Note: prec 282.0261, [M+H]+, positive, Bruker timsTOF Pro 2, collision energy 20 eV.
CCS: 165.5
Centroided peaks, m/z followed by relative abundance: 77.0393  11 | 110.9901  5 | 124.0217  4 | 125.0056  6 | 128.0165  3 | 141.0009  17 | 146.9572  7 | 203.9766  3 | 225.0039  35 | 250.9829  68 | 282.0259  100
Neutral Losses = CH5N (methylamine) to 250.9829
Formula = C12H11NO3S2
Groups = amide; sulfone; benzene ring; thiophene
Name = 5-(benzenesulfonyl)-N-methylthiophene-2-carboxamide
Smiles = CNC(=O)c1ccc(S(=O)(=O)c2ccccc2)s1
